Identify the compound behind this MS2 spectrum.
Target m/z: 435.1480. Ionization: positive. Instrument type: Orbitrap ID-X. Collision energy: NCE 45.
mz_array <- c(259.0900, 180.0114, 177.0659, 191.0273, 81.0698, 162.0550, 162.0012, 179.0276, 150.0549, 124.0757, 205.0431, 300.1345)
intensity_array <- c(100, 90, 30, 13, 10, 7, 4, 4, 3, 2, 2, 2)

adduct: [M+H]+
neutral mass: 434.1413
precursor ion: C23H23N4O3S+
fragments: 259.0900 C14H15N2OS+; 191.0273 C9H7N2OS+; 177.0659 C9H9N2O2+; 162.0012 C8H4NOS+; 81.0698 C6H9+
formula: C23H22N4O3S
rdbe: 15
groups: amide, methoxy, benzene ring, piperidine, thiazole, pyrimidine
smiles: COc1ccc2c(=O)n(CC3CCN(C(=O)c4nc5ccccc5s4)CC3)cnc2c1
